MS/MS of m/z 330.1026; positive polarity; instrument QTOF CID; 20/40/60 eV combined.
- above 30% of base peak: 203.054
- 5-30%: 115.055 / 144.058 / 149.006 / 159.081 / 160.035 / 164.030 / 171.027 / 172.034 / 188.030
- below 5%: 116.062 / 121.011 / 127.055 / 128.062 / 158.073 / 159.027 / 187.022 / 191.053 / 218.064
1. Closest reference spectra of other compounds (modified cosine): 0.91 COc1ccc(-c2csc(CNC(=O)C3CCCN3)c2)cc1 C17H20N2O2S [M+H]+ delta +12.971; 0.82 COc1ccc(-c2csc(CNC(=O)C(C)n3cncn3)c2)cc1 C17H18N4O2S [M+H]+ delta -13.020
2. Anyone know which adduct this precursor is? [M+H]+
3. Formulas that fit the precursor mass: C10H19NO11 (-1.5 ppm), C15H15N5O2S (+2.1 ppm), C12H13F2N5O4 (+5.4 ppm); 64 CHNOPSFCl formulas within 10 ppm
4. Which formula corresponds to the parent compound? C15H15N5O2S
5. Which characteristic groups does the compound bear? amide, methoxy, benzene ring, thiophene
6. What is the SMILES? COc1ccc(-c2csc(CNC(=O)Cn3cnnn3)c2)cc1
7. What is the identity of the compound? N-{[4-(4-methoxyphenyl)thiophen-2-yl]methyl}-2-(1H-1,2,3,4-tetrazol-1-yl)acetamide
